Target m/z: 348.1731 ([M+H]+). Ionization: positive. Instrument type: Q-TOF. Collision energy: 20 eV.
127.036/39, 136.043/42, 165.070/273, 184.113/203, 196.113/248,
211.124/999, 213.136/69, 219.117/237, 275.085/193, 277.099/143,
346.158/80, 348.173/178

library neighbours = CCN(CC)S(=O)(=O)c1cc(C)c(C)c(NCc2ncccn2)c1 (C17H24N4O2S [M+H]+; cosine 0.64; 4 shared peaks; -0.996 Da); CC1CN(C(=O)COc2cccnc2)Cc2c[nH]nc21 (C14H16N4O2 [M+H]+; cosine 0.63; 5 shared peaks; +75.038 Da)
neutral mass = 347.1667
candidate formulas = C18H25N3O2S (-2.7 ppm), C26H21N (-4.5 ppm), C12H23FN7O2P (+6.7 ppm), C9H26ClN7O5 (-7.4 ppm); 52 CHNOPSFCl formulas within 10 ppm
formula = C18H25N3O2S
fragments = 275.085 C14H15N2O2S+; 211.124 C14H15N2+; 196.113 C14H14N+; 184.113 C13H14N+; 165.070 C13H9+
neutral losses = C4H11N (diethylamine) to 275.085
groups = sulfonamide, benzene ring, indole
smiles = CCN(CC)S(=O)(=O)N1CC=C(c2c(C)[nH]c3ccccc23)CC1
